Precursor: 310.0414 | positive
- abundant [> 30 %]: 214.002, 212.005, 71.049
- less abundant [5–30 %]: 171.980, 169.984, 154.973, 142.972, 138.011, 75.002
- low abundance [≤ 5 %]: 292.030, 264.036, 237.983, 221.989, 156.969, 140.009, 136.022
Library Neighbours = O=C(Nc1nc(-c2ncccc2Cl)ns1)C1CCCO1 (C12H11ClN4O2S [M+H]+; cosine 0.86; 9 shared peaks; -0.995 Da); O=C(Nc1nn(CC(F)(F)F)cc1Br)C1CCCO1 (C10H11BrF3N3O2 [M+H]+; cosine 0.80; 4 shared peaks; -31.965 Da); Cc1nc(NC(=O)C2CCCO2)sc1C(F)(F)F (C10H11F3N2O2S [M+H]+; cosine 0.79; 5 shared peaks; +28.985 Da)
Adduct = [M+H]+
Formula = C13H12ClN3O2S
Smiles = O=C(Nc1nsc(-c2ccccc2Cl)n1)C1CCCO1
Instrument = Bruker timsTOF Pro 2
Collision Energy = 40 eV
Ccs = 165.1
